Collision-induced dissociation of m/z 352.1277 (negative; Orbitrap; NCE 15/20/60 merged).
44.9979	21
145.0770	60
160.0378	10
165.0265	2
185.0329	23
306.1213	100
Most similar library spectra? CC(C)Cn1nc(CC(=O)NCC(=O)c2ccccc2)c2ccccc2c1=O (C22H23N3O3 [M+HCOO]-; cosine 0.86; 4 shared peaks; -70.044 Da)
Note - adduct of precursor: [M+HCOO]-
Formulas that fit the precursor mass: C14H13N9 (+0.3 ppm), C16H16F3N3 (-0.4 ppm), C11H22N3O5P (-0.7 ppm), C12H22ClN3O4 (-1.3 ppm), C11H14FN9O (-3.4 ppm); 11 CHNOPSFCl formulas within 5 ppm
Provide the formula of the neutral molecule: C16H16F3N3
Top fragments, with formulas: 306.1213 C16H15F3N3-, 185.0329 C8H4F3N2-, 145.0770 C9H9N2-
Please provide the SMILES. Cc1cc(C)cc(NC(N)=Nc2ccccc2C(F)(F)F)c1
Compound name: 1A-116
